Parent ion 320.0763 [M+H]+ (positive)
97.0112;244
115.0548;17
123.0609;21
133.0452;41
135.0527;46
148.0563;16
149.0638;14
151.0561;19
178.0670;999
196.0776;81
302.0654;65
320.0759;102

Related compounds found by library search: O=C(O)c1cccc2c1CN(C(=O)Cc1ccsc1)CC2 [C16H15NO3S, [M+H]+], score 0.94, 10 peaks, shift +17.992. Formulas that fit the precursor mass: C11H18ClN5S2 (-0.6 ppm), C11H10ClN9O (-2.1 ppm), C10H13F4NO6 (+3.5 ppm), C16H14FNO3S (+3.7 ppm), C8H11ClFN9O2 (-5.7 ppm); 66 CHNOPSFCl formulas within 10 ppm. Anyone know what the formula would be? C16H14FNO3S. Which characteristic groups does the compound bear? carboxylic acid, amide, benzene ring, thiophene, aryl fluoride. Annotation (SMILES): O=C(O)c1ccc(F)c2c1CN(C(=O)Cc1ccsc1)CC2. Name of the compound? 5-fluoro-2-[2-(thiophen-3-yl)acetyl]-1,2,3,4-tetrahydroisoquinoline-8-carboxylic acid. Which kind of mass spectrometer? Bruker timsTOF Pro 2. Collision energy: stepped 20/40/60 eV. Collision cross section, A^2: 170.4.
